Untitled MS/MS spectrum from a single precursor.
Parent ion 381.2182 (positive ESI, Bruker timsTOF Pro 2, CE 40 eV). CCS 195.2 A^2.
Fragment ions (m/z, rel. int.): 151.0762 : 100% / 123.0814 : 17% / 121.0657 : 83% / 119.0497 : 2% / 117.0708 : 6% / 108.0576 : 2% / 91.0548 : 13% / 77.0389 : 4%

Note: [M+H]+ assumed; M = 381.2182 - 1.0073 = 380.2109 Da.
52 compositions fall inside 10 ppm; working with C23H28N2O3 (+2.4 ppm; RDBE 11).
Observed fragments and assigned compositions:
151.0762 C9H11O2+, loss of C14H18N2O
123.0814 C8H11O+, loss of C15H18N2O2
121.0657 C8H9O+, loss of C15H20N2O2
117.0708 C9H9+, loss of C14H20N2O3
91.0548 C7H7+, loss of C16H22N2O3; benzyl/tropylium
77.0389 C6H5+, loss of C17H24N2O3; phenyl
This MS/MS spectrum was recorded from COc1ccc(OC)c(CN2CCN(C(=O)C3(c4ccccc4)CC3)CC2)c1, which has the formula C23H28N2O3.
